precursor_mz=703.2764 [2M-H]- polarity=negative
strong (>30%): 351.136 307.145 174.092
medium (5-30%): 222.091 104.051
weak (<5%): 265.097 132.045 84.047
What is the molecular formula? C20H20N2O4. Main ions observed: 351.136 C20H19N2O4-, 307.145 C19H19N2O2-, 222.091 C15H12NO-, 174.092 C11H12NO-, 132.045 C8H6NO-, 104.051 C7H6N-. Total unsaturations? 12. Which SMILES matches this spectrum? O=C(O)c1cccc(CNC(=O)c2cccc(CN3CCCC3=O)c2)c1. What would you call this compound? 3-[({3-[(2-oxopyrrolidin-1-yl)methyl]phenyl}formamido)methyl]benzoic acid. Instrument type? Bruker timsTOF Pro 2. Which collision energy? 60 eV. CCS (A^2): 260.1.
